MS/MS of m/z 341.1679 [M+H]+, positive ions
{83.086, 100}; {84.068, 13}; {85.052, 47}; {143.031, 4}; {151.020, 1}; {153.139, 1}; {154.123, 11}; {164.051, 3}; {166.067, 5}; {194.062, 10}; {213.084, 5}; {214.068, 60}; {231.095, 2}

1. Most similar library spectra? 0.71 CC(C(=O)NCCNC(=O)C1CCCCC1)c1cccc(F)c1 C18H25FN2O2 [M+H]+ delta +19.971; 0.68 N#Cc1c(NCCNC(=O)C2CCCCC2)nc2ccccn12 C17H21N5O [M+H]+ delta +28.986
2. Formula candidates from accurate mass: C19H26ClFO2 (+0.3 ppm), C12H20N8O4 (-0.4 ppm), C17H22F2N2O3 (+2.3 ppm), C15H27F2O4P (-2.6 ppm), C25H21F (-6.2 ppm); 45 CHNOPSFCl formulas within 10 ppm
3. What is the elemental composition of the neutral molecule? C17H22F2N2O3
4. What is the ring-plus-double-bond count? 7
5. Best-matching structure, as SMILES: O=C(COc1cc(F)ccc1F)NCCNC(=O)C1CCCCC1
6. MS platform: Bruker timsTOF Pro 2
7. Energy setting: 40 eV
8. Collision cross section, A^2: 186.4
